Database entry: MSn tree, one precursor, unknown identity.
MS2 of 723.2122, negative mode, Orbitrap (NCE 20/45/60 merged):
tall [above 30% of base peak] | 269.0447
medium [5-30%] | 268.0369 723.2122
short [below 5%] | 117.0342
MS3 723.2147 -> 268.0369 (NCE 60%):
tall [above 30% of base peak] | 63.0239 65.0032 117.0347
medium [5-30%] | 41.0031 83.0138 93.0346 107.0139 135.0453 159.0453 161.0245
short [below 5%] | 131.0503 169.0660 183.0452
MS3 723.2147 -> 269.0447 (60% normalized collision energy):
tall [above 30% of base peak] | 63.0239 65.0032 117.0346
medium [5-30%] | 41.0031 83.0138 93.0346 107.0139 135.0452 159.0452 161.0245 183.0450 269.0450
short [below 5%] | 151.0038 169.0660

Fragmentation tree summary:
C33H39O18- -(C18H31O13)-> C15H8O5-
C33H39O18- -(C18H30O13)-> C15H9O5-
Ion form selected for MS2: [M-H]-
What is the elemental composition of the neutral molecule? C33H40O18
Biosynthetic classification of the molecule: Shikimates and Phenylpropanoids > Flavonoids
Resolved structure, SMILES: C1(O)C(OC2C(Oc3cc(O)c4c(=O)cc(-c5ccc(O)cc5)oc4c3)OC(COC3OC(C)C(O)C(O)C3O)C(O)C2O)OC(C)C(O)C1O
Structure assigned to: Ligustroflavone
